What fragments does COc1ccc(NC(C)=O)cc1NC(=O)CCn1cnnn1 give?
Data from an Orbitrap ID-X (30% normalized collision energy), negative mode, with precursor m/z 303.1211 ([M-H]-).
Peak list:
69.0200 / 0.62; 164.0581 / 0.42; 179.0814 / 1.00; 275.1146 / 0.02
